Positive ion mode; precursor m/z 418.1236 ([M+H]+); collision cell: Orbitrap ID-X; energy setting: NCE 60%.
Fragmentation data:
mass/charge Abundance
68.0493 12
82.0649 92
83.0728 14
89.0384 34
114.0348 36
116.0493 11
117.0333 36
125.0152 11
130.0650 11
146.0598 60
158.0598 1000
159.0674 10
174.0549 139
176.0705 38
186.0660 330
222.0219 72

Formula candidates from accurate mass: C20H17F6NO2 (-0.1 ppm), C20H20FN3O4S (+1.1 ppm), C12H21F6N3O4S (+1.5 ppm); 98 CHNOPSFCl formulas within 5 ppm. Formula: C20H20FN3O4S. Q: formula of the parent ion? C20H21FN3O4S+. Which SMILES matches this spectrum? Cc1nc(-c2ccc(S(=O)(=O)N3CCC(COc4ccc(F)cn4)C3)cc2)co1.
